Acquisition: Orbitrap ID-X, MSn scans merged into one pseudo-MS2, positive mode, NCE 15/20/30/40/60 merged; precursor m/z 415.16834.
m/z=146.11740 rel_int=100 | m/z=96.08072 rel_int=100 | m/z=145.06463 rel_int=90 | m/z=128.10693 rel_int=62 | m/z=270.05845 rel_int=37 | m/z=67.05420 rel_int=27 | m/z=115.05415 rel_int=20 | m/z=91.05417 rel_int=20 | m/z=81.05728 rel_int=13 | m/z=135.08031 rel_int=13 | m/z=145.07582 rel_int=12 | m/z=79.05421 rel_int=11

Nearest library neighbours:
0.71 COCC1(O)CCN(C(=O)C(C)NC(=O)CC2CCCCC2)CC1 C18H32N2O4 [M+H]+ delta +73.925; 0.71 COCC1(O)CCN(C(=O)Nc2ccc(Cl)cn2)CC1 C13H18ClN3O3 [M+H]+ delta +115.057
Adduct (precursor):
[M+H]+
Chemical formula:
C22H26N2O4S
Formula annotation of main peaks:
270.05845 C15H12NO2S+; 146.11740 C7H16NO2+; 145.06463 C10H9O+; 128.10693 C7H14NO+; 115.05415 C9H7+; 96.08072 C6H10N+; 91.05417 C7H7+; 67.05420 C5H7+
Do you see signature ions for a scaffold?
91.05417 = benzyl/tropylium
Give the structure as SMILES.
COCC1(O)CCN(C(=O)c2ccsc2NC(=O)c2ccc3c(c2)CCC3)CC1
